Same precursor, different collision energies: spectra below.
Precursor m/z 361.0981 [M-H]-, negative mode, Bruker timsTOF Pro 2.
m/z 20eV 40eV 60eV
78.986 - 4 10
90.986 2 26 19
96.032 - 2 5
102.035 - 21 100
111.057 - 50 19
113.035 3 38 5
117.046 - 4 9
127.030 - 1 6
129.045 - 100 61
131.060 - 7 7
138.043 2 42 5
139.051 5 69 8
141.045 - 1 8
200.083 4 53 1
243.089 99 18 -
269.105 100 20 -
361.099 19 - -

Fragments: 269.105 C14H13N4O2-, 243.089 C12H11N4O2-, 200.083 C11H10N3O-, 139.051 C6H7N2O2-, 138.043 C6H6N2O2-, 113.035 C4H5N2O2-, 111.057 C5H7N2O-, 90.986 C2H3O2S-
Formula: C16H18N4O4S
Smiles: C(=O)(NC(C)C(=O)N1CCS(=O)(=O)CC1)c1cnc2ccccc2n1
